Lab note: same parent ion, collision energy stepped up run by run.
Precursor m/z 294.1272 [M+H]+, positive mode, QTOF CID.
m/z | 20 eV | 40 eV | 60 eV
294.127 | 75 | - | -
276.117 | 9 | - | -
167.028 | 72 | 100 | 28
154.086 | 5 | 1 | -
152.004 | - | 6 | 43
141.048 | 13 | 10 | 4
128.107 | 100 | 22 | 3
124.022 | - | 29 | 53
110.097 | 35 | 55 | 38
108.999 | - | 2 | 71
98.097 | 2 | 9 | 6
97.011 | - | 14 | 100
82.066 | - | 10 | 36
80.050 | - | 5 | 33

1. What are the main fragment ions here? 167.028 C7H7N2OS+, 152.004 C6H4N2OS+, 141.048 C6H9N2S+, 128.107 C7H14NO+, 124.022 C6H6NS+, 110.097 C7H12N+, 108.999 C5H3NS+, 82.066 C5H8N+
2. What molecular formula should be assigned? C14H19N3O2S
3. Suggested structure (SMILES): CSc1ccc(NC(=O)N2CCCC3CC32CO)nc1
4. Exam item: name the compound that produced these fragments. rac-(1R,6S)-1-(hydroxymethyl)-N-[5-(methylsulfanyl)pyridin-2-yl]-2-azabicyclo[4.1.0]heptane-2-carboxamide
